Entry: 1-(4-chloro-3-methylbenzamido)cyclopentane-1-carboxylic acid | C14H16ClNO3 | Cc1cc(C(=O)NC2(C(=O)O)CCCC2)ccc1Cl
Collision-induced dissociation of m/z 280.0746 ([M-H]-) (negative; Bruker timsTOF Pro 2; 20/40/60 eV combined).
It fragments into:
125.017 : 32 <C7H6Cl->
200.108 : 12 <C13H14NO->
236.085 : 66 <C13H15ClNO->
280.076 : 100 <C14H15ClNO3->
CCS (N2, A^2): 170.1
